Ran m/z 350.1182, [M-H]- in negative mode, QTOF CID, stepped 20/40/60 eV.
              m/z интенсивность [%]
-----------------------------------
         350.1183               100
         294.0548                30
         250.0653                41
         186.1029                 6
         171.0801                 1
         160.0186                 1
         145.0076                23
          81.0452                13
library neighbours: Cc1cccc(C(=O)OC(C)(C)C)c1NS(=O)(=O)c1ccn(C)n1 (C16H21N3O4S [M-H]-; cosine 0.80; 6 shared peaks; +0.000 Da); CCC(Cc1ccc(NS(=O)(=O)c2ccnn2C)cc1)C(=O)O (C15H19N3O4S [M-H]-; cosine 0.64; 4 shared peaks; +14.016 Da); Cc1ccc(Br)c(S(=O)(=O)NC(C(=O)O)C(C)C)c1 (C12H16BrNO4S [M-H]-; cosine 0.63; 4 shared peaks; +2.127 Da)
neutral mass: 351.1253
formula: C16H21N3O4S
fragments: 294.0548 C12H12N3O4S-, 250.0653 C11H12N3O2S-, 145.0076 C4H5N2O2S-
neutral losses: C4H8 (butene) to 294.0548; C5H8O2 (a Boc group, as isobutene + CO2) to 250.0653
groups: ester; aniline nitrogen; sulfonamide; benzene ring; pyrazole
smiles: c1ccc(C(=O)OC(C)(C)C)c(NS(=O)(=O)c2ccnn2C)c1C
